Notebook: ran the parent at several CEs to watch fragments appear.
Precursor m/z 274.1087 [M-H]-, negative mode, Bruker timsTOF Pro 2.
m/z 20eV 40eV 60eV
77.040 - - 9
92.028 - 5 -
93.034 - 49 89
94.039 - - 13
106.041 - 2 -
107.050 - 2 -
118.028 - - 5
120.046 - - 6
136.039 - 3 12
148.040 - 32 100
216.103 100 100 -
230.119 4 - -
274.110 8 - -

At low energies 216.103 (C13H14NO2-) dominates the spectrum; 148.040 (C8H6NO2-) does so at high energies.
formula: C15H17NO4
smiles: O=C(O)COc1cccc(C(=O)NCC2CC=CC2)c1
name: 2-(3-{[(cyclopent-3-en-1-yl)methyl]carbamoyl}phenoxy)acetic acid
